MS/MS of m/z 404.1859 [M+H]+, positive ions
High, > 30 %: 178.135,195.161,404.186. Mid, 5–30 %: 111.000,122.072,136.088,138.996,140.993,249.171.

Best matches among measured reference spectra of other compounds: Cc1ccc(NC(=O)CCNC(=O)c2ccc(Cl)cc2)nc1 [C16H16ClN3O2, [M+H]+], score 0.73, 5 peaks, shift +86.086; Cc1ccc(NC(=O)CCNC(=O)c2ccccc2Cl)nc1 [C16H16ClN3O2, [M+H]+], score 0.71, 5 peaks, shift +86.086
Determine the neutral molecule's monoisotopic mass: 403.1775
Composition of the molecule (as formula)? C20H26ClN5O2
What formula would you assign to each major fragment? 249.171 C13H21N4O+; 195.161 C10H19N4+; 138.996 C7H4ClO+; 136.088 C7H10N3+; 111.000 C6H4Cl+
m/z 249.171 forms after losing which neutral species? C7H6ClNO
Molecular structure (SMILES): O=C(CCNC(=O)c1ccc(Cl)cc1)NCCCc1nnc2n1CCCCC2
Which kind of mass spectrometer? Bruker timsTOF Pro 2
Energy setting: 20/40/60 eV combined
Collision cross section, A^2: 197.6
